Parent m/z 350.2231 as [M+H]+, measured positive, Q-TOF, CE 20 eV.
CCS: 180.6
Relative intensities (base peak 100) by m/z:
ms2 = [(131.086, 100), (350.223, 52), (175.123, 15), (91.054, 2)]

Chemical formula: C22H27N3O
2D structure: O=C(CN1CCC(Cc2ccncc2)C1)NC(c1ccccc1)C1CC1
What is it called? N-[cyclopropyl(phenyl)methyl]-2-{3-[(pyridin-4-yl)methyl]pyrrolidin-1-yl}acetamide
